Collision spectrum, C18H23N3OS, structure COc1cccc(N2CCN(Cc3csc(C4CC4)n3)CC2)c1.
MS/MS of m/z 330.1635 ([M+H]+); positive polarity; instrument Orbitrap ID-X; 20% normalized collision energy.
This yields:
S [over 30%] | 330.164
M [5 to 30%] | 138.037 191.118 192.126
